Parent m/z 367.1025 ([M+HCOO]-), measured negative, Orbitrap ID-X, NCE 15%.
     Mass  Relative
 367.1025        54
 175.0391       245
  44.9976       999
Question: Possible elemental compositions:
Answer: C15H21F3S2 (+1.9 ppm), C16H18O7 (-3.0 ppm), C12H23ClN4S2 (-3.0 ppm); 32 CHNOPSFCl formulas within 5 ppm
Question: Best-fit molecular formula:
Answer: C16H18O7
Question: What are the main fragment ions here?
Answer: 44.9976 CHO2-
Question: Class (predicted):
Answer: Coumarin glycosides
Question: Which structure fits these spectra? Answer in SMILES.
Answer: c1cc(OC2OC(C)C(O)C(O)C2O)cc2oc(=O)cc(C)c12
